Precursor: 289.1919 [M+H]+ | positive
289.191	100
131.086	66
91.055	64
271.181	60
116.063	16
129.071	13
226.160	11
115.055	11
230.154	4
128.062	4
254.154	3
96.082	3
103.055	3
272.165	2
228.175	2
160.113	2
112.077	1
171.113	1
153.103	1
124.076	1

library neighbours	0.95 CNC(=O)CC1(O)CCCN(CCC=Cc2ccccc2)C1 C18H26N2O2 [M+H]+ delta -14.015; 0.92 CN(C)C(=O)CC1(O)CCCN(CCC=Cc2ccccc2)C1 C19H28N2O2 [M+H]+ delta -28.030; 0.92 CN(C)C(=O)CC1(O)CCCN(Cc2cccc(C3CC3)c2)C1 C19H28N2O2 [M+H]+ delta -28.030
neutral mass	288.1838
formula	C17H24N2O2
diagnostic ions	91.055 = benzyl/tropylium
smiles	NC(=O)CC1(O)CCCN(CCC=Cc2ccccc2)C1
instrument	Bruker timsTOF Pro 2
collision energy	20/40/60 eV combined
ccs	169.9
